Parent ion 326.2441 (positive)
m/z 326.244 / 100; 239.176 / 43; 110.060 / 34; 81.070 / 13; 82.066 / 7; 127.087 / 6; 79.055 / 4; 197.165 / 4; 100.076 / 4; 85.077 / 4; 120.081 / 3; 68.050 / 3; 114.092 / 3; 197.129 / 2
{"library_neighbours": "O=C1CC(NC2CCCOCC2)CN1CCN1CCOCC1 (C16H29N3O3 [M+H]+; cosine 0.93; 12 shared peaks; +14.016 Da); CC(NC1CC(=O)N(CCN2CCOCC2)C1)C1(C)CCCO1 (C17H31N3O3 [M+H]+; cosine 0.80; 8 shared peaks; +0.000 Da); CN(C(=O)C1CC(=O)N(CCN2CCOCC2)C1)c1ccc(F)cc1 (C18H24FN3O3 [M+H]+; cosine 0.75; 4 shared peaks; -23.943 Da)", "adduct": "[M+H]+", "formula": "C17H31N3O3", "neutral_losses": "C4H9NO (morpholine) to 239.176", "smiles": "C1CC(NC2CC(=O)N(CCN3CCOCC3)C2)CCC1OC", "name": "4-[(4-methoxycyclohexyl)amino]-1-[2-(morpholin-4-yl)ethyl]pyrrolidin-2-one", "instrument": "Bruker timsTOF Pro 2", "collision_energy": "stepped 20/40/60 eV", "ccs": "184.3"}
